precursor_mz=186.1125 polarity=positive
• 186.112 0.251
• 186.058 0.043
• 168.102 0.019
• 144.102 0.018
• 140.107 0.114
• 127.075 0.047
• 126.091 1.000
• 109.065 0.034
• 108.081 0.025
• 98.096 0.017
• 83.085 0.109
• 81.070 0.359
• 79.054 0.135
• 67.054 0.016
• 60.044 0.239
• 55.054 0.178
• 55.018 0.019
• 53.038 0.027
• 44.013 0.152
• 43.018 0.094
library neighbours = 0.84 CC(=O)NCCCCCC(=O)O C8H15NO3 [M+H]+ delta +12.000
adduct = [M+H]+
neutral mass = 185.1052
formula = C9H15NO3
precursor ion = C9H16NO3+
smiles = CC(=O)NC1CCC(C(=O)O)CC1
instrument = Orbitrap ID-X, MSn scans merged into one pseudo-MS2
collision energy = stepped or merged NCE 15/20/30/40/60
